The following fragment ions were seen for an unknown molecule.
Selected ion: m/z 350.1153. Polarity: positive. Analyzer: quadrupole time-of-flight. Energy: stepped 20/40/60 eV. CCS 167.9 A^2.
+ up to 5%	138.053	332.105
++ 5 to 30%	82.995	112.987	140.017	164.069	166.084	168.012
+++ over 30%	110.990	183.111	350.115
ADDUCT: [M+H]+
FORMULA: C14H18F3N3O2S
GROUPS: amide; tertiary amine; pyrrolidine; thiophene; trifluoromethyl
SMILES: O=C(CNC(=O)c1ccsc1)NCC1CCN(CC(F)(F)F)C1
NAME: 2-[(thiophen-3-yl)formamido]-N-{[1-(2,2,2-trifluoroethyl)pyrrolidin-3-yl]methyl}acetamide
